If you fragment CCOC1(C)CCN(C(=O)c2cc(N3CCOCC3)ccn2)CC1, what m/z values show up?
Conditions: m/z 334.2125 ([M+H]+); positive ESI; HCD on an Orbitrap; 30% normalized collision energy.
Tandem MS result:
faint (≤ 5 %): [209.0924]
moderate (5–30 %): [81.0699 [C6H9+]	181.0974	208.1084 [C10H14N3O2+]	334.2129 [C18H28N3O3+]]
intense (> 30 %): [220.1084 [C11H14N3O2+]	288.1711 [C16H22N3O2+]]
